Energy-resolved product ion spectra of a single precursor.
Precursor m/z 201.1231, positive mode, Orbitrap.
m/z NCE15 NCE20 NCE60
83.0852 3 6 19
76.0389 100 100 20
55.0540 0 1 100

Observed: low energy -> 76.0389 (C2H6NO2+) base peak; high energy -> 55.0540 (C4H7+) base peak.
Question: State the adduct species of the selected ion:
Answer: [M+H]+
Question: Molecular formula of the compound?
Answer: C9H16N2O3
Question: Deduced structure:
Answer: O=C(O)CNC(=O)NC1CCCCC1
Question: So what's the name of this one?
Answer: N-[(CYCLOHEXYLAMINO)CARBONYL]GLYCINE
